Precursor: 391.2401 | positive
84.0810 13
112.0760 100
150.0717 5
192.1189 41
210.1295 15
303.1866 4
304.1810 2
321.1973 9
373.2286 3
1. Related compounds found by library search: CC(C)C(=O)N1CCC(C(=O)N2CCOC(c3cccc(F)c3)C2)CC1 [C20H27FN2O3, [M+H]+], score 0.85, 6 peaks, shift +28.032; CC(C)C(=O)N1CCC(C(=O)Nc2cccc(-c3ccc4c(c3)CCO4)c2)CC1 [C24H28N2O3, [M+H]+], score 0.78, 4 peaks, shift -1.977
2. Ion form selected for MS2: [M+H]+
3. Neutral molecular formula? C22H31FN2O3
4. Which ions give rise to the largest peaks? 321.1973 C18H26FN2O2+, 210.1295 C12H17FNO+, 192.1189 C12H15FN+, 112.0760 C6H10NO+, 84.0810 C5H10N+
5. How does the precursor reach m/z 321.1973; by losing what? C4H6O
6. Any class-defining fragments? 84.0810 = tetrahydropyridinium (piperidine type)
7. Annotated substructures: amide; alcohol; benzene ring; piperidine; aryl fluoride
8. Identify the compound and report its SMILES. CC(C)C(=O)N1CCC(C(=O)N2CCC(O)(Cc3cccc(F)c3)CC2)CC1
9. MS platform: Bruker timsTOF Pro 2
10. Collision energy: 40 eV
11. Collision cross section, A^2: 196.8
